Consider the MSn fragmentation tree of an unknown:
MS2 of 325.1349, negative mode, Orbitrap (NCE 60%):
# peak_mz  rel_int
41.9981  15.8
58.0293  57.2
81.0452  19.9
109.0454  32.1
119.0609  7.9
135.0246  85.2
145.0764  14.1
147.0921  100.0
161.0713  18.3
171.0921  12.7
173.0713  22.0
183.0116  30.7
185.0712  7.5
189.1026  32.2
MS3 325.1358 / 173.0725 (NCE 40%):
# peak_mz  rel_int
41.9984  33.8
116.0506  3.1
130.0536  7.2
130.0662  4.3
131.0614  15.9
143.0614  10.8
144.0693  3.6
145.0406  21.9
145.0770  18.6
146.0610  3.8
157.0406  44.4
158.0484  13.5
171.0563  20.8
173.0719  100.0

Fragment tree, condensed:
C19H18FN2O2-, minus C9H9FO gives C10H9N2O-
{"adduct": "[M-H]-", "formula": "C19H19FN2O2", "smiles": "c1c(F)cccc1CC(=O)N1CCCc2c(NC(C)=O)cccc21"}
